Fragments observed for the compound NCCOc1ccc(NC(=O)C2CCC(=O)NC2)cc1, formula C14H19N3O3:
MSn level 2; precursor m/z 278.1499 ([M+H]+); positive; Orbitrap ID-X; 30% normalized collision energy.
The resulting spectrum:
44.0495	59 C2H6N+
98.0600	43 C5H8NO+
110.0600	6 C6H8NO+
126.0549	13 C6H8NO2+
140.0706	100
152.0706	7 C8H10NO2+
153.1022	35 C8H13N2O+
169.0972	6
206.0812	11 C11H12NO3+
235.1078	13 C12H15N2O3+
249.1234	19 C13H17N2O3+
278.1502	10 C14H20N3O3+
